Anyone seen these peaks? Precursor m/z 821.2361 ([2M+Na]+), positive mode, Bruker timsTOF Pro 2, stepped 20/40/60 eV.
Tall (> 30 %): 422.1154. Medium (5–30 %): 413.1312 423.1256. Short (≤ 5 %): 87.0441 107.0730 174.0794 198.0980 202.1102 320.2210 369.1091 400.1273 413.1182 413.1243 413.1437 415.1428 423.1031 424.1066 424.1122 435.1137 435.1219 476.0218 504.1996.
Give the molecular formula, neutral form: C20H21N3O4S. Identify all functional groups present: carboxylic acid, aniline nitrogen, sulfonamide, benzene ring, pyrazole. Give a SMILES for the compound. Cc1ccc(-n2cc(S(=O)(=O)Nc3ccc(C(C)(C)C(=O)O)cc3)cn2)cc1.
